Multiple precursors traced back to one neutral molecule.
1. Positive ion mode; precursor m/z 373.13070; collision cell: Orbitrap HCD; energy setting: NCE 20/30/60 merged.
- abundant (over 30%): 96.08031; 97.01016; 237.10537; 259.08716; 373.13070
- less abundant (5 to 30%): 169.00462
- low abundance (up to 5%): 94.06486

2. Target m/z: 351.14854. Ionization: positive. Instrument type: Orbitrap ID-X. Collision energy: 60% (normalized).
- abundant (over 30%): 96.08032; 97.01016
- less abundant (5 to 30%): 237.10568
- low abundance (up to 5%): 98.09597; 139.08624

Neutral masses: 350.1415 from 373.13070 as [M+Na]+; 350.1413 from 351.14854 as [M+H]+.
{"formula": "C16H22N4O3S", "fragments": "from the [M+Na]+ precursor, 259.08716 C12H16N2NaOS+, 237.10537 C12H17N2OS+, 97.01016 C5H5S+, 96.08031 C6H10N+, 94.06486 C6H8N+", "smiles": "COCc1noc(C2CCCCN2CC(=O)NCc2cccs2)n1"}
